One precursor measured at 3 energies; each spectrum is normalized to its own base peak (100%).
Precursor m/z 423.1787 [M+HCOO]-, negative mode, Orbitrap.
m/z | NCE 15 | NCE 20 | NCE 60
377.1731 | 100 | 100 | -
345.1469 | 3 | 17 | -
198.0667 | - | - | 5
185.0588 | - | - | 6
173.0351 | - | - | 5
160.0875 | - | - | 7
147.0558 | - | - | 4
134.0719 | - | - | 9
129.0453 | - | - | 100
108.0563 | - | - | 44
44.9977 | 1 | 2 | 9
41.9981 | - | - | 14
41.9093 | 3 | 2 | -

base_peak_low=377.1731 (C20H21N6O2-); base_peak_high=129.0453 (C8H5N2-)
1. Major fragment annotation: 377.1731 C20H21N6O2-, 345.1469 C19H17N6O-, 129.0453 C8H5N2-, 108.0563 C5H6N3-, 41.9981 CNO-
2. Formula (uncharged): C20H22N6O2
3. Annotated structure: COC1CC(CNC(=O)c2cnc3cnccc3c2)N(c2cc(C)ncn2)C1
4. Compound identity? N-{[(2S,4S)-4-methoxy-1-(6-methylpyrimidin-4-yl)pyrrolidin-2-yl]methyl}-1,7-naphthyridine-3-carboxamide
